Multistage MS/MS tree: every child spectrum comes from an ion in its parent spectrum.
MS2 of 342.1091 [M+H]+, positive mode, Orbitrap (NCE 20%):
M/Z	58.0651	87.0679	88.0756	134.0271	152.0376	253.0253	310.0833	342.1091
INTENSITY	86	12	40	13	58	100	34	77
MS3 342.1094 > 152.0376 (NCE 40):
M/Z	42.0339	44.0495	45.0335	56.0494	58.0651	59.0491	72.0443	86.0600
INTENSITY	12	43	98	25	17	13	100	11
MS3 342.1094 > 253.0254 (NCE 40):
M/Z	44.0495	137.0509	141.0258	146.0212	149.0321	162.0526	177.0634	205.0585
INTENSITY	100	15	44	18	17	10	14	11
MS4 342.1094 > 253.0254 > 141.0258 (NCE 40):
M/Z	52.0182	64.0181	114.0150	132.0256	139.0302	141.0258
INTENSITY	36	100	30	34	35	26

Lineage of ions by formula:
C12H19F3N3O3S+ -(C8H9F3N2)-> C4H10NO3S+
C12H19F3N3O3S+ -(C4H11NO)-> C8H8F3N2O2S+ -(C2H5FO2S)-> C6H3F2N2+
Formula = C12H18F3N3O3S
Smiles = CCNc1ncc(S(=O)(=O)N(C)CCOC)cc1C(F)(F)F
